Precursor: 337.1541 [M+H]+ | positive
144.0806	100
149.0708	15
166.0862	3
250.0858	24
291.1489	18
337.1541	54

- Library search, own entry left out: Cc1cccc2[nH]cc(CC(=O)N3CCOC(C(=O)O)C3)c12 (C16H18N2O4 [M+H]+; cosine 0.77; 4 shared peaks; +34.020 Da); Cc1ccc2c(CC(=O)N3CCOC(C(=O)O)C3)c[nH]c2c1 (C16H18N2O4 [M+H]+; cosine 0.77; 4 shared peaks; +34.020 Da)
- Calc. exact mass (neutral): 336.1474
- Which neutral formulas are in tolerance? C14H21N6O2P (+1.4 ppm), C20H20N2O3 (-1.7 ppm), C12H22ClFN6O2 (-2.5 ppm), C9H22F2N4O7 (+3.5 ppm), C13H25FN4OS2 (+4.3 ppm); 27 CHNOPSFCl formulas within 5 ppm
- Top-ranked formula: C20H20N2O3
- Exercise: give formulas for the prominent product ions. 291.1489 C19H19N2O+; 166.0862 C9H12NO2+; 144.0806 C10H10N+
- Which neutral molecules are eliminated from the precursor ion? CH2O2 (formic acid (or H2O + CO)) to 291.1489
- Report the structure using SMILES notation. C(Cc1ccccc1)(NC(=O)Cn1c(C)cc2ccccc21)C(=O)O
- Compound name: EiM08-12773
- MS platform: Orbitrap ID-X
- Which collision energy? NCE 20
